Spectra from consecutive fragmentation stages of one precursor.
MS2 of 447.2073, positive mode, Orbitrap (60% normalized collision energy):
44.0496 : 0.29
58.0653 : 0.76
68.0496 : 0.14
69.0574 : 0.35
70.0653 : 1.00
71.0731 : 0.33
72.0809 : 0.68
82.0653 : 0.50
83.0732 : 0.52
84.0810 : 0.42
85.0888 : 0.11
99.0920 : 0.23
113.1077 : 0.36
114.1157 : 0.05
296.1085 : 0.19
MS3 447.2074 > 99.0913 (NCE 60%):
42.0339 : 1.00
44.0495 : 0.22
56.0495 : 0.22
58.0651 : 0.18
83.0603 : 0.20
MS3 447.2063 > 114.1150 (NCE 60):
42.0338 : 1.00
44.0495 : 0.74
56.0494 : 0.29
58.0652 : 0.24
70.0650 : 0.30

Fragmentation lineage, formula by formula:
C22H31N4O4S+ -(C17H20N2O4S)-> C5H11N2+
C22H31N4O4S+ -(C16H17N2O4S)-> C6H14N2+
Which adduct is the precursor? [M+H]+. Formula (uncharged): C22H30N4O4S. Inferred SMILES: Cc1ccccc1OCCNC(=O)Nc1cccc(S(=O)(=O)N2CCCN(C)CC2)c1.
